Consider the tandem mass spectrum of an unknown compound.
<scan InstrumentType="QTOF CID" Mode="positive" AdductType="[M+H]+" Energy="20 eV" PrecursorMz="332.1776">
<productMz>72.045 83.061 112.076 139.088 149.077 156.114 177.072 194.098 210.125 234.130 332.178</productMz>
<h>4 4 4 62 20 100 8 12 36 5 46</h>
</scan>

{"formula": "C18H22FN3O2", "smiles": "CCc1nc(C(C)(C)NC(=O)C2CCC2c2ccc(F)cc2)no1", "name": "N-[2-(5-ethyl-1,2,4-oxadiazol-3-yl)propan-2-yl]-2-(4-fluorophenyl)cyclobutane-1-carboxamide"}
